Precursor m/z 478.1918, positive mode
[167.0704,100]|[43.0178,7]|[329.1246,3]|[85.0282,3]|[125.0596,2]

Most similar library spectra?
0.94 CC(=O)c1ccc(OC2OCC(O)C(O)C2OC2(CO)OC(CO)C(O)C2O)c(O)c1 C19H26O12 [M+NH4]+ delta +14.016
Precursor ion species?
[M+NH4]+
Neutral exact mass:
460.1581
Top-ranked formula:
C20H28O12
Unsaturation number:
7
Connectivity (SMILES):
COc1cc(C(C)=O)ccc1OC1OC(COC2OCC(O)C(O)C2O)C(O)C(O)C1O
Assigned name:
Neolloydosin
MS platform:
Orbitrap ID-X
Collision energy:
merged NCE 15/20/60
